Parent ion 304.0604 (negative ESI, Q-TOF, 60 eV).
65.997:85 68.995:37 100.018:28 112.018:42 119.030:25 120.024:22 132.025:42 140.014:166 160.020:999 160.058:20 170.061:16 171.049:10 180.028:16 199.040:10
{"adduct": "[M-H]-", "formula": "C13H11F4NO3", "fragments": "132.025 C8H3FN-; 68.995 CF3-; 65.997 C3NO-", "smiles": "N(C(=O)C1CC1C(=O)O)C(c1ccc(F)cc1)C(F)(F)F"}
